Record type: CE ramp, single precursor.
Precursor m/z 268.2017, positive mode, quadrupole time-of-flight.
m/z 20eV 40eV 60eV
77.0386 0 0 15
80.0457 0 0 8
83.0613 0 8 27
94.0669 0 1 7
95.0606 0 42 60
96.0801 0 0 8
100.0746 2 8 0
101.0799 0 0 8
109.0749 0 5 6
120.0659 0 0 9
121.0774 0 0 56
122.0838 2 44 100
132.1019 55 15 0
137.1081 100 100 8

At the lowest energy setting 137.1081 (C8H13N2+) is the base peak; at the highest, 122.0838 (C7H10N2+) is.
{"adduct": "[M+H]+", "formula": "C14H25N3O2", "smiles": "COCC1CN(Cc2c[nH]nc2C(C)(C)C)CCO1"}
